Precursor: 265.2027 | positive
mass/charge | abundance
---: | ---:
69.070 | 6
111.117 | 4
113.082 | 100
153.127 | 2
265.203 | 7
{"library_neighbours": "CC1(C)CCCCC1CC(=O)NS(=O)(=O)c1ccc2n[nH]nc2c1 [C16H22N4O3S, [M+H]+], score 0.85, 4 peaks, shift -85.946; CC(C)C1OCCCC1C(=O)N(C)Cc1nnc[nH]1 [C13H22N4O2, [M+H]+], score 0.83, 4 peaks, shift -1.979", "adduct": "[M+H]+", "formula": "C14H24N4O", "smiles": "CCn1cnnc1NC(=O)CC1CCCCC1(C)C", "instrument": "Orbitrap ID-X", "collision_energy": "NCE 30"}
